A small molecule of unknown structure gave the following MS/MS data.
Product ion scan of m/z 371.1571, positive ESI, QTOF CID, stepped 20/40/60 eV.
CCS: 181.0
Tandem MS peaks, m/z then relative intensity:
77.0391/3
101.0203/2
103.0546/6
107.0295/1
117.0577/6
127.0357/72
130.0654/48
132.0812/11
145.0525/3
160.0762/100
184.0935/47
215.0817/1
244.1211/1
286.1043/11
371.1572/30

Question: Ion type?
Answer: [M+H]+
Question: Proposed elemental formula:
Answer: C21H20F2N2O2
Question: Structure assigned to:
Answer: N-cyclopropyl-N-[(2,4-difluorophenyl)methyl]-2-(4-methoxy-1H-indol-3-yl)acetamide
Question: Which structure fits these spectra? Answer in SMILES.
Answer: c1(F)cc(F)ccc1CN(C(=O)Cc1c[nH]c2cccc(OC)c12)C1CC1
